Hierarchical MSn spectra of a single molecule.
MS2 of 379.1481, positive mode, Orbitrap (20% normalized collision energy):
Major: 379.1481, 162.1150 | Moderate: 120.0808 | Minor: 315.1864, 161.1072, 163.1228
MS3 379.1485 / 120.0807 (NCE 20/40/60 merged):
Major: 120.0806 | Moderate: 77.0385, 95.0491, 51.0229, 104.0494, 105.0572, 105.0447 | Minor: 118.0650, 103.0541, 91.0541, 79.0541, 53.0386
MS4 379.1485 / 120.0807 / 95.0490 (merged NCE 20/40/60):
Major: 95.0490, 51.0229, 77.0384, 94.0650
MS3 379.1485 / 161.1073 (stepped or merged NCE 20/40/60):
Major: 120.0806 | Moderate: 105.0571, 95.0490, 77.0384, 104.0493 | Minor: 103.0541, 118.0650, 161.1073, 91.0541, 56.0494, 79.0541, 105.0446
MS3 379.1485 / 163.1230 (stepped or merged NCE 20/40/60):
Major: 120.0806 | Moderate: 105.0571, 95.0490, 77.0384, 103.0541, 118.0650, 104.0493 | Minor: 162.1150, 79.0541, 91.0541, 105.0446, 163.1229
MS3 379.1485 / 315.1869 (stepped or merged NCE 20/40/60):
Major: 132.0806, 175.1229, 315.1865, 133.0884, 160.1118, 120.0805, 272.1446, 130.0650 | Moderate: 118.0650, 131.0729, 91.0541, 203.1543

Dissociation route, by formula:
C19H24FN2O3S+, minus C11H14FNO3S gives C8H10N+
C19H24FN2O3S+, minus C9H11FO3S gives C10H13N2+
C19H24FN2O3S+, minus C9H9FO3S gives C10H15N2+
1. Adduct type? [M+H]+
2. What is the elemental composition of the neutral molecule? C19H23FN2O3S
3. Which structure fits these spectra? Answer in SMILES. O=S(=O)(CCCOc1ccc(F)cc1)N1CCN(c2ccccc2)CC1
